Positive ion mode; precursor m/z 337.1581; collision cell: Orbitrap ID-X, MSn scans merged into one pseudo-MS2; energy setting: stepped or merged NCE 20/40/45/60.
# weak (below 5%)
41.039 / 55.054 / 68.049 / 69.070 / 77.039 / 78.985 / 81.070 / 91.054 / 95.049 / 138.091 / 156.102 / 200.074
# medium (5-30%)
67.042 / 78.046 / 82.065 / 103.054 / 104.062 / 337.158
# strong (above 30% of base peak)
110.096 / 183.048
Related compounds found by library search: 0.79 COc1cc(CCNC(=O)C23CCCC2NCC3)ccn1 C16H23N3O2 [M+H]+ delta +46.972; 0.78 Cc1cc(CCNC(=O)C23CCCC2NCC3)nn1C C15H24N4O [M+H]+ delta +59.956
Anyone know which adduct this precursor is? [M+H]+
Possible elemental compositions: C17H24N2O3S (+0.2 ppm), C17H22ClFN4 (-2.6 ppm), C12H25ClN6OS (+2.7 ppm), C12H24F4N2O2S (+4.1 ppm); 24 CHNOPSFCl formulas within 5 ppm
Formula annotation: C17H24N2O3S
Write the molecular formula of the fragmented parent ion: C17H25N2O3S+
Q: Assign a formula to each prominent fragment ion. 183.048 C9H11O2S+; 110.096 C7H12N+; 82.065 C5H8N+
Which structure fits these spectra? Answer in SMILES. CS(=O)(=O)c1ccccc1CCNC(=O)C12CCCC1NCC2
